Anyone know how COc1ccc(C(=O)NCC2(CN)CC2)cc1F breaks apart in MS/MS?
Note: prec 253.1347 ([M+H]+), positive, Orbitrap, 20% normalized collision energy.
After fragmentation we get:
- big peaks: 153.034 / 236.108
- mid-size peaks: 84.081 / 253.135 / 170.061
